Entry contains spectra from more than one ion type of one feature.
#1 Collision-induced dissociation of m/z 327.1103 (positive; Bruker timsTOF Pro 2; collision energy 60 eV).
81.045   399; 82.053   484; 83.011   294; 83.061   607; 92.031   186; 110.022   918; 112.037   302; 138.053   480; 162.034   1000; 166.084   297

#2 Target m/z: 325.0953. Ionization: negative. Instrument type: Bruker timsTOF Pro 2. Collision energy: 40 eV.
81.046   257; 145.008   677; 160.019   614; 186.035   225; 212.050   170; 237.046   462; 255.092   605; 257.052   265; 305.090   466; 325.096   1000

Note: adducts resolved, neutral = 326.1030 from 327.1103 as [M+H]+; 326.1026 from 325.0953 as [M-H]-.
Deduce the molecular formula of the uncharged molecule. C11H17F3N4O2S. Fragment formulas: from the [M+H]+ precursor, 162.034 C4H8N3O2S+; 138.053 C5H7F3N+; 110.022 C3H3F3N+; 83.061 C4H7N2+; 82.053 C4H6N2+. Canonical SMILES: Cn1cnc(S(=O)(=O)NC2CCN(CC(F)(F)F)CC2)c1.
